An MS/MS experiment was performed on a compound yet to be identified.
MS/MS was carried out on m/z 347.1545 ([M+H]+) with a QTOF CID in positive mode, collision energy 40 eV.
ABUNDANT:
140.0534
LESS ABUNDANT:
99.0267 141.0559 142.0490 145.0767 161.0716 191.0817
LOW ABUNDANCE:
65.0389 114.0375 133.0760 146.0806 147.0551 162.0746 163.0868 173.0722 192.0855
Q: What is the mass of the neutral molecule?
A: 346.1463
Q: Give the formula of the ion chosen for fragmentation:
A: C17H23N4O2S+
Q: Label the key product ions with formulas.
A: 191.0817 C10H11N2O2+, 161.0716 C9H9N2O+, 140.0534 C7H10NS+
Q: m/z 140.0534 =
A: C7H10NS+
Q: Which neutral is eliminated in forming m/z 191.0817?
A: C7H12N2S
Q: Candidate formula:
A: C17H22N4O2S
Q: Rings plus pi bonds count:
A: 9
Q: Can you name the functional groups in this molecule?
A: amide; pyridine; morpholine; thiazole
Q: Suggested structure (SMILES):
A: Cc1nc(C)c(C(C)NC(=O)c2cccnc2N2CCOCC2)s1
